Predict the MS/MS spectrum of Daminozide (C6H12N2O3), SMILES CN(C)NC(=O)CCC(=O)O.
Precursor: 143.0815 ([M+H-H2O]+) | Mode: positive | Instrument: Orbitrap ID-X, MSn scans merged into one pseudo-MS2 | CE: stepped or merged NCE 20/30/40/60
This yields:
44.0131[4.6] <CH2NO+>
44.0494[94.9] <C2H6N+>
45.0572[16.1] <C2H7N+>
55.0177[5.1] <C3H3O+>
59.0602[9.6] <C2H7N2+>
72.0443[6.4] <C3H6NO+>
115.0865[7.6] <C5H11N2O+>
143.0816[100.0] <C6H11N2O2+>
